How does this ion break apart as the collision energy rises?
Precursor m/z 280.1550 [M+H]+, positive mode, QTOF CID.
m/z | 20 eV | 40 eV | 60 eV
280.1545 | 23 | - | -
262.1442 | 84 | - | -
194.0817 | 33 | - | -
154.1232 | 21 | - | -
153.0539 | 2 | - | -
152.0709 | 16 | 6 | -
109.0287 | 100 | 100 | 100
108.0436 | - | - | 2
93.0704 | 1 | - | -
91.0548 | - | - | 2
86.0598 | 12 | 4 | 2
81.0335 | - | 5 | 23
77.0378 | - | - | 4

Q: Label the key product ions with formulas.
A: 262.1442 C15H20NO3+; 194.0817 C10H12NO3+; 154.1232 C9H16NO+; 152.0709 C8H10NO2+; 109.0287 C6H5O2+; 86.0598 C4H8NO+; 81.0335 C5H5O+
Q: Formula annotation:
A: C15H21NO4
Q: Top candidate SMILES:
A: Cc1cc(C(=O)N2CCOCC2C2CCCC2O)co1
